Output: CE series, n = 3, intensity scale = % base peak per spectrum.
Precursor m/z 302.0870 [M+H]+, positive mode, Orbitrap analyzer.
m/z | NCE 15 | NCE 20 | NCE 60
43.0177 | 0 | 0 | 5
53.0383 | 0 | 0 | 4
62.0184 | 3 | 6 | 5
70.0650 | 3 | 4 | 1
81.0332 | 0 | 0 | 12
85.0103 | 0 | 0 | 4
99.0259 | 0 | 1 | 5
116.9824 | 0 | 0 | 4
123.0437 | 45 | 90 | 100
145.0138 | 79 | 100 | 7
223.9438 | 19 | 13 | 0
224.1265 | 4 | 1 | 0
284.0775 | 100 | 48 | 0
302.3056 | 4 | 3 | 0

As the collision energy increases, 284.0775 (C13H18NO2S2+) gives way to 123.0437 (C7H7O2+) as the dominant ion.
Formula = C13H19NO3S2
Smiles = Cc1cc(C(=O)NCC2(O)CSCCSC2)c(C)o1
